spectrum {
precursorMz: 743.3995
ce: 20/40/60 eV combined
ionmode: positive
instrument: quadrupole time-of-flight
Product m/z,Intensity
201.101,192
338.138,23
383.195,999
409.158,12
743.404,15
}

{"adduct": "[2M+Na]+", "formula": "C20H28N2O4", "precursor_ion": "C40H56N4NaO8+", "fragments": "201.101 C10H14N2NaO+", "smiles": "Cc1ccc(NC(=O)CC2(C(=O)O)CCCCCC2)c(C(=O)N(C)C)c1", "name": "1-({[2-(dimethylcarbamoyl)-4-methylphenyl]carbamoyl}methyl)cycloheptane-1-carboxylic acid"}
